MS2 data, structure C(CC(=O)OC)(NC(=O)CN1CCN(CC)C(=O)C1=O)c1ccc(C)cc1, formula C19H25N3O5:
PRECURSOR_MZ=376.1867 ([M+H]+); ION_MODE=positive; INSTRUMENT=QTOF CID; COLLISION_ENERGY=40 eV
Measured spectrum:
```
183.077=9 "C8H11N2O3+"
182.093=3 "C8H12N3O2+"
155.082=10 "C7H11N2O2+"
145.066=5 "C10H9O+"
135.081=100 "C9H11O+"
127.087=84 "C6H11N2O+"
121.066=2
120.082=8 "C8H10N+"
99.092=3 "C5H11N2+"
91.055=3 "C7H7+"
```
